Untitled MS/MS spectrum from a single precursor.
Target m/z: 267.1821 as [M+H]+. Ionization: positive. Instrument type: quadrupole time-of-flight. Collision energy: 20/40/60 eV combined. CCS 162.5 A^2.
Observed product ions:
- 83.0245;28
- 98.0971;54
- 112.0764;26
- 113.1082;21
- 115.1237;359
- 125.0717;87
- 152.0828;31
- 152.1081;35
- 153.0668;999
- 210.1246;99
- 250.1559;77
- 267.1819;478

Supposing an [M+H]+ ion, M works out to 267.1821 - 1.0073 = 266.1748 Da.
For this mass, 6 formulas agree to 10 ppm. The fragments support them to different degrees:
C13H22N4O2 +2.1 ppm, 100%
C10H23FN4O3 -2.2 ppm, 24%
C8H23ClN8 +5.3 ppm, 35%
A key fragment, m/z 125.0717, matches C6H9N2O+ derived from C13H22N4O2 and has no counterpart in C8H23ClN8.
Given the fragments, C13H22N4O2 is the most plausible formula (+2.1 ppm; RDBE 5).
Peak-by-peak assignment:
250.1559 C13H20N3O2+, loss of ammonia (H3N)
210.1246 C10H16N3O2+, loss of C3H7N
153.0668 C7H9N2O2+, loss of C6H14N2
152.1081 C9H14NO+, loss of C4H9N3O
125.0717 C6H9N2O+, loss of C7H14N2O
115.1237 C6H15N2+, loss of C7H8N2O2
98.0971 C6H12N+, loss of C7H11N3O2
The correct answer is 1-(3,5-dimethylpiperazin-1-yl)-4-(3-methyl-1,2,4-oxadiazol-5-yl)butan-1-one, C13H22N4O2, SMILES Cc1noc(CCCC(=O)N2CC(C)NC(C)C2)n1.
